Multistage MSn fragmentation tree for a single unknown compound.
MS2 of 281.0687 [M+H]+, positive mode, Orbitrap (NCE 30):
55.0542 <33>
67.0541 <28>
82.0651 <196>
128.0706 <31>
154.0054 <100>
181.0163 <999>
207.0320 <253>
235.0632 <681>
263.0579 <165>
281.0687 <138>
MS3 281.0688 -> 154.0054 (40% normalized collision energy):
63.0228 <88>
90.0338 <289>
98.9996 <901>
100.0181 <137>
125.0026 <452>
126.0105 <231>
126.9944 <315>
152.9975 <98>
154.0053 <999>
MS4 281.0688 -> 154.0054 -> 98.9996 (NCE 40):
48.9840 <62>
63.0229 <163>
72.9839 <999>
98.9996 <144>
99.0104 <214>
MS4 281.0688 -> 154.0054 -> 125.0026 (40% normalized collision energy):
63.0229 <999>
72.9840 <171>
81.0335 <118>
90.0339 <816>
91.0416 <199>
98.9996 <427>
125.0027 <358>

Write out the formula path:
C13H14ClN2O3+ -(C6H9NO2)-> C7H5ClNO+ -(C2HNO)-> C5H4Cl+
C13H14ClN2O3+ -(C6H9NO2)-> C7H5ClNO+ -(CHO)-> C6H4ClN+
FORMULA	C13H13ClN2O3
SMILES	O=C(O)C1CCN(c2noc3ccc(Cl)cc23)CC1
NAME	1-(5-chloro-1,2-benzoxazol-3-yl)piperidine-4-carboxylic acid
